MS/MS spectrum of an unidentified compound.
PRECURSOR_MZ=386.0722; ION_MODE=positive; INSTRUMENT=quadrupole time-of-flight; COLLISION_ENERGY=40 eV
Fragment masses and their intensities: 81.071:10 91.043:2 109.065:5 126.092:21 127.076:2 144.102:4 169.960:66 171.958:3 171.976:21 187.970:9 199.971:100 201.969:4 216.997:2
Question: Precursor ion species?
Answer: [M+H]+
Question: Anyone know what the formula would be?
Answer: C15H20BrN3O4
Question: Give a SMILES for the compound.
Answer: COc1ncc(Br)cc1CNC(=O)NC1CCC(C(=O)O)CC1
